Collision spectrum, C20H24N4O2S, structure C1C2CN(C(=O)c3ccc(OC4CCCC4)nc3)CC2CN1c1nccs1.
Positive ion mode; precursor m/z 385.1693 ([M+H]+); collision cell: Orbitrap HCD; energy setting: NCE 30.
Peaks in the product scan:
Dominant (> 30 %): 317.1067 [C15H17N4O2S+], 196.0904 [C9H14N3S+]
Intermediate (5–30 %): 122.0235 [C6H4NO2+]
